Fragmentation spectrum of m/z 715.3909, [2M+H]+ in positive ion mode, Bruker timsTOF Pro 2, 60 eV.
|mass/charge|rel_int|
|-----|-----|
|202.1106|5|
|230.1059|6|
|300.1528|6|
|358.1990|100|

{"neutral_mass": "357.1913", "formula": "C17H23N7O2", "fragments": "358.1990 C17H24N7O2+, 202.1106 C10H12N5+", "smiles": "CCC1C(=O)NCCN1C(=O)C1CCN(c2ccc3nncn3n2)CC1", "name": "3-ethyl-4-(1-{[1,2,4]triazolo[4,3-b]pyridazin-6-yl}piperidine-4-carbonyl)piperazin-2-one"}
